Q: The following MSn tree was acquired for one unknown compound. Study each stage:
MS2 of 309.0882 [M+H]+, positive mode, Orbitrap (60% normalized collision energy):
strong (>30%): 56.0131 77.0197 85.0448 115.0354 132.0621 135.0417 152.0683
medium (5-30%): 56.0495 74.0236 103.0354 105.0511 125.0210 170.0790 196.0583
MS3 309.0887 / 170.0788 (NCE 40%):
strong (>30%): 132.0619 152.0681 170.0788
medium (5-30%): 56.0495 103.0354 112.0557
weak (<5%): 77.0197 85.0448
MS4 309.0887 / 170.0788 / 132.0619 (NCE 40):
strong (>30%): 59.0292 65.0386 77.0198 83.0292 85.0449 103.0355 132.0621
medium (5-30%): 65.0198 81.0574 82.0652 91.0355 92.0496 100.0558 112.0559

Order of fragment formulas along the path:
C12H16F3N2O2S+, minus C6H5NOS gives C6H11F3NO+, minus FH3O gives C6H8F2N+
formula	C12H15F3N2O2S
smiles	FC(F)(F)C1(O)CCN(C(=O)Nc2cscc2C)CC1
